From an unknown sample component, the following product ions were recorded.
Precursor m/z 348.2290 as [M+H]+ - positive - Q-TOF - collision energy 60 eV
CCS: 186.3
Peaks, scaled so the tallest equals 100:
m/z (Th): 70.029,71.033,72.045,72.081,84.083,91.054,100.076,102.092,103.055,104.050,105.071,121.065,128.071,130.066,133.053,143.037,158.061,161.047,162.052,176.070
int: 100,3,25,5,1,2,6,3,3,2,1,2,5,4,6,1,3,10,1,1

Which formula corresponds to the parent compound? C19H29N3O3. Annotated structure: COc1ccccc1C(CNC(=O)N1CCOCC1C)N1CCCC1. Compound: (3R)-N-[2-(2-methoxyphenyl)-2-(pyrrolidin-1-yl)ethyl]-3-methylmorpholine-4-carboxamide.
